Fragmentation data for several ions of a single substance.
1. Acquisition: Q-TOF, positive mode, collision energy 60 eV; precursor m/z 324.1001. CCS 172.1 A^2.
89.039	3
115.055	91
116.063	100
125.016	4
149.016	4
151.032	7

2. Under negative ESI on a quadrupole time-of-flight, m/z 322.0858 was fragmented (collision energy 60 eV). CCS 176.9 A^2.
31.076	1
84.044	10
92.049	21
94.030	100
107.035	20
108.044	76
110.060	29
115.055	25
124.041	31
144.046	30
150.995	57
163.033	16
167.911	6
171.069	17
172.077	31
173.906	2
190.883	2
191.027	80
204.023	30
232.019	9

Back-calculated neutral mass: 323.0928 from 324.1001 as [M+H]+; 323.0931 from 322.0858 as [M-H]-.
Anyone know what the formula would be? C16H18ClNO4. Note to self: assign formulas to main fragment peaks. from the [M+H]+ precursor, 151.032 C9H8Cl+, 149.016 C9H6Cl+, 125.016 C7H6Cl+, 116.063 C9H8+, 115.055 C9H7+. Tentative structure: O=C(O)C1(O)CCCN(C(=O)C2(c3cccc(Cl)c3)CC2)C1.
